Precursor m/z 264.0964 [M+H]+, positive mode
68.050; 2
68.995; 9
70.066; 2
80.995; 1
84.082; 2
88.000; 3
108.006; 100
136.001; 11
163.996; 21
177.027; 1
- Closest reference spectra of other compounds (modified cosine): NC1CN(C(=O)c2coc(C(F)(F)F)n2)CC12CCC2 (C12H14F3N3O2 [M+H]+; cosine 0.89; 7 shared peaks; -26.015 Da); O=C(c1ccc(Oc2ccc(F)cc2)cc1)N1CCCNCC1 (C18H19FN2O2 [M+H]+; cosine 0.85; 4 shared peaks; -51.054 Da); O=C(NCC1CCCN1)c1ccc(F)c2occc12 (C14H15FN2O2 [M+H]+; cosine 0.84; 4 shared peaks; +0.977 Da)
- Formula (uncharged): C10H12F3N3O2
- Formula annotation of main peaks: 163.996 C5HF3NO2+, 136.001 C4HF3NO+, 108.006 C3HF3N+
- Calculate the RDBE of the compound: 5
- Identify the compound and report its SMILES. CN(C(=O)c1coc(C(F)(F)F)n1)C1CC(N)C1
- MS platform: Bruker timsTOF Pro 2
- Energy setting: 60 eV
